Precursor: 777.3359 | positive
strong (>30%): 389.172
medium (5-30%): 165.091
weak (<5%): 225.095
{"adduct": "[2M+H]+", "neutral_mass": "388.1634", "formula": "C20H24N2O6", "groups": "methoxy, urea, benzene ring", "smiles": "COc1ccc(OC)c(C(C)NC(=O)NCCOc2ccc3c(c2)OCO3)c1", "instrument": "Bruker timsTOF Pro 2", "collision_energy": "20 eV"}
